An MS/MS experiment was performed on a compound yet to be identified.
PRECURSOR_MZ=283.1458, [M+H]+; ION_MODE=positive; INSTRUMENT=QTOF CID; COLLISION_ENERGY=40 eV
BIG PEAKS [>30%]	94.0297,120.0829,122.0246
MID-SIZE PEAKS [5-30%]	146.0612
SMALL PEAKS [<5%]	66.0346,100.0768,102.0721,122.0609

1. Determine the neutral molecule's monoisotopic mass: 282.1380
2. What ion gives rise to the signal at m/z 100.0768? C5H10NO+
3. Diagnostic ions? 100.0768 = methylene-morpholinium
4. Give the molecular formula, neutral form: C14H19FN2O3
5. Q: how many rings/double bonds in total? 6
6. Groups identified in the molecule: amide; pyridine; morpholine
7. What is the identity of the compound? 2-(fluoromethyl)-4-[3-(propan-2-yloxy)pyridine-2-carbonyl]morpholine
8. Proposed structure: CC(C)Oc1cccnc1C(=O)N1CCOC(CF)C1
